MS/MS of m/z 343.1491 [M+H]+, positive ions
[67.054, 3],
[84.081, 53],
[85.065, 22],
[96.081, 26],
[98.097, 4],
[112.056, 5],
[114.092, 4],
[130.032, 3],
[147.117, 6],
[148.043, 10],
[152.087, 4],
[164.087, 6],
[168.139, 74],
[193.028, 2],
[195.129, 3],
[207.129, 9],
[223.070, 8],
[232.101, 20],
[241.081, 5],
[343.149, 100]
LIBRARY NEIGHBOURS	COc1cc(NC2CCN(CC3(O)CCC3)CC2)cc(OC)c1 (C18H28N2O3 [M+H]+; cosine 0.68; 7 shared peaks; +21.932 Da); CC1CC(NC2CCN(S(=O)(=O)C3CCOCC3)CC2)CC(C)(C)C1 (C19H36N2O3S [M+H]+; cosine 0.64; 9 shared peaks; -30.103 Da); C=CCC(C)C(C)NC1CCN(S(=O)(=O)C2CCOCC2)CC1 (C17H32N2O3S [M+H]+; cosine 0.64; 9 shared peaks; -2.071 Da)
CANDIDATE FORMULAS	C18H27ClO2S (-0.6 ppm), C16H23FN2O3S (+1.4 ppm), C13H24F2N2O4S (-1.9 ppm); 64 CHNOPSFCl formulas within 10 ppm
FORMULA	C16H23FN2O3S
DIAGNOSTIC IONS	84.081 = tetrahydropyridinium (piperidine type)
SMILES	O=S(=O)(C1CCOCC1)N1CCC(Nc2ccccc2F)CC1
INSTRUMENT	Bruker timsTOF Pro 2
COLLISION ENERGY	20 eV
CCS	175.5
